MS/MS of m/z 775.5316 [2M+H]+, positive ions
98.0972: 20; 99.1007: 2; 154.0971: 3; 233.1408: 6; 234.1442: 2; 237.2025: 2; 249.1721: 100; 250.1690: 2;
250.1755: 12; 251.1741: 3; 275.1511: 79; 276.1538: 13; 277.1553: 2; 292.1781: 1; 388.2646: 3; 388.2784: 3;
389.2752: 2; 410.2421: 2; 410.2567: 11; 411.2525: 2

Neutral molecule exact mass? 387.2634. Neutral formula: C21H33N5O2. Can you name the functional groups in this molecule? amide; urea; pyrimidine. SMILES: CC(=O)N(Cc1cncnc1)C1CCCN(C(=O)NC2CCC(C)CC2)CC1. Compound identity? 4-{N-[(pyrimidin-5-yl)methyl]acetamido}-N-[(1r,4r)-4-methylcyclohexyl]azepane-1-carboxamide. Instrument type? Bruker timsTOF Pro 2. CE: 60 eV. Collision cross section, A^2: 282.2.
